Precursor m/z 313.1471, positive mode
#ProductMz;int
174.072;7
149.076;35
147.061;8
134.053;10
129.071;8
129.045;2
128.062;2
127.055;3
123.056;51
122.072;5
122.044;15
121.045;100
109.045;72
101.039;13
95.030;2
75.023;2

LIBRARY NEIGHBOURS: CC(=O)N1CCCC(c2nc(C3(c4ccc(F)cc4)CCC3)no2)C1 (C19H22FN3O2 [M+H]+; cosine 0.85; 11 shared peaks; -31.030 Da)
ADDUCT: [M+H]+
CANDIDATE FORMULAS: C14H18F2N4O2 (+0.1 ppm), C17H17FN4O (+3.8 ppm), C9H18F6N4O (+4.3 ppm), C13H23ClF2N2O2 (-5.7 ppm), C15H27Cl2FO (-7.9 ppm); 36 CHNOPSFCl formulas within 10 ppm
FORMULA: C17H17FN4O
GROUPS: benzene ring; pyrazole; aryl fluoride
SMILES: Cc1cn(C)nc1-c1nc(C2(c3ccc(F)cc3)CCC2)no1
INSTRUMENT: Bruker timsTOF Pro 2
COLLISION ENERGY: 40 eV
